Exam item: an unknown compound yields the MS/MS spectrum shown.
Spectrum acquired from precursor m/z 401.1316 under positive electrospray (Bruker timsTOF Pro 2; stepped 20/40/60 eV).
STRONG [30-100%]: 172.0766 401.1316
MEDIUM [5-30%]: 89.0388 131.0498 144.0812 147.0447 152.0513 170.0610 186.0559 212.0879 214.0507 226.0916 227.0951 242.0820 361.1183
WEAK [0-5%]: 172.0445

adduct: [M+H]+
formula: C21H18F2N2O4
smiles: O=C(NC1CCN(c2ccccc2OC(F)F)C1)c1cc(=O)c2ccccc2o1
name: N-{1-[2-(difluoromethoxy)phenyl]pyrrolidin-3-yl}-4-oxo-4H-chromene-2-carboxamide
